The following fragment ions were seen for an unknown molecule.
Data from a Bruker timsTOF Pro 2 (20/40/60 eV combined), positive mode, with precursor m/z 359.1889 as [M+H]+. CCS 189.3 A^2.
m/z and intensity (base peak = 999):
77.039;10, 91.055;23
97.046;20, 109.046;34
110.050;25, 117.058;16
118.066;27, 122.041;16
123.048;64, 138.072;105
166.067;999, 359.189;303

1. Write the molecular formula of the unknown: C19H23FN4O2
2. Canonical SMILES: CN(C)c1ccc(C(=O)NCc2cccc(N3CCOCC3)n2)cc1F
3. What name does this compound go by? 4-(dimethylamino)-3-fluoro-N-{[6-(morpholin-4-yl)pyridin-2-yl]methyl}benzamide
